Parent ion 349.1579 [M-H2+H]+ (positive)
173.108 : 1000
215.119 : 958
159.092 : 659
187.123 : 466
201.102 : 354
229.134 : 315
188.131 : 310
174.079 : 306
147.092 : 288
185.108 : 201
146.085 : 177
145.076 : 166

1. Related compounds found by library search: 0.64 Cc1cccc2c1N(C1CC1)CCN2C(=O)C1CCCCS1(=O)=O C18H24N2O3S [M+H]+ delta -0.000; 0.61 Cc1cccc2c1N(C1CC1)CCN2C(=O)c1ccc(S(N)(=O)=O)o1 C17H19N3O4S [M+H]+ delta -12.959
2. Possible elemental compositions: C18H26N2O3S (-0.4 ppm), C18H23F5O (-1.8 ppm), C10H22F4N6O3 (-7.6 ppm); 54 CHNOPSFCl formulas within 10 ppm
3. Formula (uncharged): C18H26N2O3S
4. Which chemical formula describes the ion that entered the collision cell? C18H25N2O3S+
5. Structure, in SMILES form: Cc1cccc2c1N(C1CC1)CCN2C(=O)CS(=O)(=O)CC(C)C
6. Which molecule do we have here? 1-(4-cyclopropyl-5-methyl-1,2,3,4-tetrahydroquinoxalin-1-yl)-2-(2-methylpropanesulfonyl)ethan-1-one
7. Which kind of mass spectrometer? Bruker timsTOF Pro 2
8. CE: 40 eV
9. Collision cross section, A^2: 176.8
